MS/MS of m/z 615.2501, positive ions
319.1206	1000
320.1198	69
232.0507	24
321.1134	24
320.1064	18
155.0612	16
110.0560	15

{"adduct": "[2M+Na]+", "formula": "C13H20N4O2S", "smiles": "O=C(Nc1nnc(C2CCCCC2)s1)N1CCC(O)C1", "instrument": "Bruker timsTOF Pro 2", "collision_energy": "20/40/60 eV combined", "ccs": "259.1"}
